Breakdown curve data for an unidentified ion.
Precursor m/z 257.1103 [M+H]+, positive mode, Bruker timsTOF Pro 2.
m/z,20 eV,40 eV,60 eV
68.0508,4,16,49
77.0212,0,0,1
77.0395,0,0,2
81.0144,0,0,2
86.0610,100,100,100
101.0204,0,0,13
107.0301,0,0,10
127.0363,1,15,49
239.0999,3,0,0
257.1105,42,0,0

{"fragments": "127.0363 C7H5F2+; 86.0610 C4H8NO+; 68.0508 C4H6N+", "formula": "C12H14F2N2O2", "smiles": "O=C(NCc1cc(F)cc(F)c1)C1CC(O)CN1"}
